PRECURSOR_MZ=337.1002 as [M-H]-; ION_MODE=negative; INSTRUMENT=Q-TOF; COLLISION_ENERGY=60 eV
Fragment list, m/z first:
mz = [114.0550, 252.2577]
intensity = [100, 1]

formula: C16H16F2N2O4
smiles: O=C(O)C1CCCN1C(=O)C1CCN(c2ccc(F)c(F)c2)C1=O
